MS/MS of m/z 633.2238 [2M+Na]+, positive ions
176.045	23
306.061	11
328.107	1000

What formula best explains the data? C15H16FN3O3
Annotate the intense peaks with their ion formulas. 328.107 C15H16FN3NaO3+
What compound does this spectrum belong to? methyl 6-{[1-(3-fluoro-4-methoxyphenyl)ethyl]amino}pyridazine-3-carboxylate
Identify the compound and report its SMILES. COC(=O)c1ccc(NC(C)c2ccc(OC)c(F)c2)nn1
MS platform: Bruker timsTOF Pro 2
CE: 60 eV
CCS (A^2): 232.0
